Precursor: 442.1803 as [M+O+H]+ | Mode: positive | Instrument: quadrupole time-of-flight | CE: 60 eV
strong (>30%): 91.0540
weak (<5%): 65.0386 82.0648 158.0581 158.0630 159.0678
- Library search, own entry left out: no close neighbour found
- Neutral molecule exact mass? 425.1773
- State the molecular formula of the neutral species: C23H27N3O3S
- Give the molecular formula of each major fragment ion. 91.0540 C7H7+, 65.0386 C5H5+
- Annotation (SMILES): c1cc(S(=O)(=O)N(C)C2CCN(Cc3ccccc3)CC2)ccc1-c1coc(C)n1
- Which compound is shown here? N-(1-benzylpiperidin-4-yl)-N-methyl-4-(2-methyl-1,3-oxazol-4-yl)benzene-1-sulfonamide
